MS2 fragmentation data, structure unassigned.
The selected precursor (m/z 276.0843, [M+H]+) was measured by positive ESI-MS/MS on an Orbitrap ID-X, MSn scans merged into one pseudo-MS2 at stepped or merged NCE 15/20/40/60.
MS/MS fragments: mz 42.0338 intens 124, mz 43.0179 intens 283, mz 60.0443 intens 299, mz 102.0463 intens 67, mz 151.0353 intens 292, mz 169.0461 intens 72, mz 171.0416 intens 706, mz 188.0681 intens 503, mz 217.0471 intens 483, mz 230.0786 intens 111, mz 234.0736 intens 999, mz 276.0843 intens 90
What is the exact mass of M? 275.0769
Which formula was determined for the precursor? C12H13F3NO3+
What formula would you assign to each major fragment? 234.0736 C10H11F3NO2+; 188.0681 C9H9F3N+; 171.0416 C9H6F3+
Label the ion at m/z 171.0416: C9H6F3+
Which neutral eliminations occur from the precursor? C2H2O (ketene) to 234.0736
Predicted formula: C12H12F3NO3
What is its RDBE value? 6
Which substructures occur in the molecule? carboxylic acid; amide; benzene ring; trifluoromethyl
Predicted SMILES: CC(=O)NC(C)(C(=O)O)c1cccc(C(F)(F)F)c1
